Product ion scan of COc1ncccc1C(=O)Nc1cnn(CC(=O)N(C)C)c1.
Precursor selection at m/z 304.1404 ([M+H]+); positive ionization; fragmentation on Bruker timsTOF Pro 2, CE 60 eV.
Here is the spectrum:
78.034,79  80.049,24  106.029,14  108.045,19  122.060,3  135.055,2  136.040,100  145.063,3  146.072,4  147.055,2  172.051,4  173.058,2  174.066,4  202.061,8
